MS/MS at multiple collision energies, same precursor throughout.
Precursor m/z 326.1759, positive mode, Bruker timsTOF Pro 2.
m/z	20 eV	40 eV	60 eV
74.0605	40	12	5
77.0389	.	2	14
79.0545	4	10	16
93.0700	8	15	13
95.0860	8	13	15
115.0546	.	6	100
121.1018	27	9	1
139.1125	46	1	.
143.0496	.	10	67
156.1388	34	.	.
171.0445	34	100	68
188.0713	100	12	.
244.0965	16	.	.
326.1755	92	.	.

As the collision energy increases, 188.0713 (C11H10NO2+) gives way to 115.0546 (C9H7+) as the dominant ion.
1. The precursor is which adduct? [M+H]+
2. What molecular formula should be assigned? C20H23NO3
3. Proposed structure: c12ccccc1c(O)c(C(=O)NC1CCOC3(CCCC3)C1)cc2
